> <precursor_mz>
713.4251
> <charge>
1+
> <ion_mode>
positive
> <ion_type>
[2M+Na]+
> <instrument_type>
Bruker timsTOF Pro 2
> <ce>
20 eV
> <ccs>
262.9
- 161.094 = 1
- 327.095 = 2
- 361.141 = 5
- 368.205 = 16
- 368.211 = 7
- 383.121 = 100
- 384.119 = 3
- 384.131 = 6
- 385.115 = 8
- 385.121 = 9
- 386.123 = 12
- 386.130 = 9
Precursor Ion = C36H54N10NaO4+
Formula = C18H27N5O2
Groups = lactam; piperidine; piperazine; pyrimidine
Smiles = CN1CCN(c2cc(N3CCC(OC4CCC4)CC3)ncn2)CC1=O
Name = 4-[6-(4-cyclobutoxypiperidin-1-yl)pyrimidin-4-yl]-1-methylpiperazin-2-one
